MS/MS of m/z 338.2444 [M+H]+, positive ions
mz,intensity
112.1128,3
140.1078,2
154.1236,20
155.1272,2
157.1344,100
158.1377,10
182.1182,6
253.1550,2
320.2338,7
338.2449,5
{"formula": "C18H31N3O3", "smiles": "CC(=O)NC1(C(=O)NCCC(=O)NC2CCCC2)CCC(C)CC1", "instrument": "Bruker timsTOF Pro 2", "collision_energy": "20 eV", "ccs": "188.7"}
